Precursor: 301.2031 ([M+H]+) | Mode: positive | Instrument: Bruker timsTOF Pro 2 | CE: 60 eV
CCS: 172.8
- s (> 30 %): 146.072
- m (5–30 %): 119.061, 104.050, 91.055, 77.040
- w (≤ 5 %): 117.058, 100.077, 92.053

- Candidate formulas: C14H25FN4O2 (-1.1 ppm), C17H24N4O (+2.7 ppm), C15H29N2O2P (-2.8 ppm), C12H24F4N4 (+7.0 ppm), C16H28O5 (+7.2 ppm); 11 CHNOPSFCl formulas within 10 ppm
- Proposed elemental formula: C17H24N4O
- Give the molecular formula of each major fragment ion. 146.072 C8H8N3+, 100.077 C5H10NO+, 91.055 C7H7+, 77.040 C6H5+
- Any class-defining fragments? 77.040 = phenyl
- Elucidated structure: c1(CNC2CC(OC(C)(C)C)C2)nncn1-c1ccccc1
